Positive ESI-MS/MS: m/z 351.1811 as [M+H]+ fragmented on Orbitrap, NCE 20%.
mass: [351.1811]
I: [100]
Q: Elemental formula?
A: C20H22N4O2
